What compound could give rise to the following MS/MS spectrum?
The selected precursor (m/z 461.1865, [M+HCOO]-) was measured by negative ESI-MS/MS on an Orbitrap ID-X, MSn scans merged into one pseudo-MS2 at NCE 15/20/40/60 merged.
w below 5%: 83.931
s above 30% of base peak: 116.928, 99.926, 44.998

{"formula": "C21H28N4O3S", "smiles": "CC(C)CN1CCn2cc(S(=O)(=O)N3CCN(c4ccccc4)CC3)cc2C1=O", "name": "2-(2-METHYLPROPYL)-7-[(4-PHENYLPIPERAZIN-1-YL)SULFONYL]-1H,2H,3H,4H-PYRROLO[1,2-A]PYRAZIN-1-ONE"}
